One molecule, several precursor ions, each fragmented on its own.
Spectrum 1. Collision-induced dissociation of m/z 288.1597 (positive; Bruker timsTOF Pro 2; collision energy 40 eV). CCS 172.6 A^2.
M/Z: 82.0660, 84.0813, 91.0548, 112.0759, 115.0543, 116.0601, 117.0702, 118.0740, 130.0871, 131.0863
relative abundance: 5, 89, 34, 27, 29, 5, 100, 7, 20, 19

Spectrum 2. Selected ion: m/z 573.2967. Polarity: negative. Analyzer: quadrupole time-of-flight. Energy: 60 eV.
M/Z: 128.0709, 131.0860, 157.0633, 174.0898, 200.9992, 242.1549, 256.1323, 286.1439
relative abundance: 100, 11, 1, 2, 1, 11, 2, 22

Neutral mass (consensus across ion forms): 287.1524 from 288.1597 as [M+H]+; 287.1520 from 573.2967 as [2M-H]-
formula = C17H21NO3
fragments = from the [2M-H]- precursor, 286.1439 C17H20NO3-, 242.1549 C16H20NO-, 131.0860 C10H11-, 128.0709 C6H10NO2-
name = 3-methyl-1-(5-phenylpent-4-enoyl)pyrrolidine-3-carboxylic acid
smiles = CC1(C(=O)O)CCN(C(=O)CCC=Cc2ccccc2)C1
